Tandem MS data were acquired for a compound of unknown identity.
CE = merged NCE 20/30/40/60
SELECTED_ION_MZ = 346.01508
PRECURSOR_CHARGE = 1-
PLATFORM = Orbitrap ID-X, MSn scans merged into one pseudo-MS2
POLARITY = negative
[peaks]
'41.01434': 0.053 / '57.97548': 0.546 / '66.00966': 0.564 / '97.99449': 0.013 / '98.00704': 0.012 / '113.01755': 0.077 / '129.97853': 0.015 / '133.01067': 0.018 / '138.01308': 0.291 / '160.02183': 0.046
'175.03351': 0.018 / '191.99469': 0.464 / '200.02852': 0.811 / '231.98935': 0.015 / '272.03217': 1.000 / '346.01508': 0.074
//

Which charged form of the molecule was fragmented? [M-H]-. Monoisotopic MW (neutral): 347.0221. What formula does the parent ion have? C15H12N3OS3-. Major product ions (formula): 191.99469 C9H6NS2-; 113.01755 C4H5N2S-; 57.97548 CNS-. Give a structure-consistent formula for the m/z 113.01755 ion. C4H5N2S-. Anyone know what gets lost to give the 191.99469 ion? C6H6N2OS. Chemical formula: C15H13N3OS3. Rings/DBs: 11. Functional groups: amide, thioether, benzene ring, thiazole. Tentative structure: Cc1csc(NC(=O)CSc2nc(-c3ccccc3)cs2)n1.
